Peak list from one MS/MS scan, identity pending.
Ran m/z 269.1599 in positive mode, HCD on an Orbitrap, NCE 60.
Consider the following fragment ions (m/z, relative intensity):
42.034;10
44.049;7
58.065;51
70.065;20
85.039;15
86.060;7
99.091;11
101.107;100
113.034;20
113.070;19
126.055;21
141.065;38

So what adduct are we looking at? [M+H]+. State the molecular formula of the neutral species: C12H20N4O3. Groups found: amide; imide; tertiary amine; urea; piperazine. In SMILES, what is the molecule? C1CN(C(=O)CCCN2C(=O)CNC2=O)CCN1C.
